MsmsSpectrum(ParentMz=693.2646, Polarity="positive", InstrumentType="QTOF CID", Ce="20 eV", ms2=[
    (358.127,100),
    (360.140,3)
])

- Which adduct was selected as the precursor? [2M+Na]+
- Formula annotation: C17H21NO6
- Report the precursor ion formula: C34H42N2NaO12+
